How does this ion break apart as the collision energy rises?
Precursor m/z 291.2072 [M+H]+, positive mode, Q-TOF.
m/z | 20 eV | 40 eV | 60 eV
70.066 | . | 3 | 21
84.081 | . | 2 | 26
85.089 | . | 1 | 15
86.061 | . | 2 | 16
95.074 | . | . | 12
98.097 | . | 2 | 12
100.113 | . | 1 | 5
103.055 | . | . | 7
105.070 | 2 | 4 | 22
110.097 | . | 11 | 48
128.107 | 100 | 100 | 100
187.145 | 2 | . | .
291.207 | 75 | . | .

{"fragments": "128.107 C7H14NO+; 110.097 C7H12N+; 105.070 C8H9+; 98.097 C6H12N+; 95.074 C6H9N+; 86.061 C4H8NO+; 85.089 C5H11N+; 84.081 C5H10N+", "formula": "C17H26N2O2", "smiles": "CC1CN(CCC(=O)NC(C)c2ccccc2)CC(C)O1"}
